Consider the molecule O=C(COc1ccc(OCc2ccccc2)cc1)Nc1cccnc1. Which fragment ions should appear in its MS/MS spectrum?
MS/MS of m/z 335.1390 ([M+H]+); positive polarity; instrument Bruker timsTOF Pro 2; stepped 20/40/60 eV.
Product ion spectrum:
67.0420; 3
91.0545; 19 C7H7+
93.0578; 5
94.0528; 23 C5H6N2+
107.0607; 13 C6H7N2+
121.0401; 8 C6H5N2O+
122.0380; 2 C7H6O2+
135.0558; 100 C7H7N2O+
335.1398; 67 C20H19N2O3+
CCS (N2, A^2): 178.8
